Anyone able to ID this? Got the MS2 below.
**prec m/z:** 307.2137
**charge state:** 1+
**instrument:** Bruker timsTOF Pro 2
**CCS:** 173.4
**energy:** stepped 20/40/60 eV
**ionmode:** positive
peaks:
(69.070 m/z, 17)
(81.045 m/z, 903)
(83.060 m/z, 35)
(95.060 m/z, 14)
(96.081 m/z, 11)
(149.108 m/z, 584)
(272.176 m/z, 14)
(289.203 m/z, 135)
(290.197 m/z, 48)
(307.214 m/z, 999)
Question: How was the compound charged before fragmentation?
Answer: [M+H]+
Question: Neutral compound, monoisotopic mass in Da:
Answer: 306.2056
Question: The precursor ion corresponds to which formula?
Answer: C16H27N4O2+
Question: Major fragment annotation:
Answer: 289.203 C16H25N4O+; 149.108 C9H13N2+; 83.060 C4H7N2+; 81.045 C4H5N2+
Question: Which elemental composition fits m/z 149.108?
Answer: C9H13N2+
Question: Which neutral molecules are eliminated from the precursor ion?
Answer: H2O (water) to 289.203
Question: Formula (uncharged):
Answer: C16H26N4O2
Question: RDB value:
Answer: 6
Question: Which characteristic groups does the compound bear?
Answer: amide, alcohol, tertiary amine, piperidine, pyrazole
Question: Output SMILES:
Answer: NC(=O)CC1(O)CCCN(Cc2ccn(C3CCCC3)n2)C1
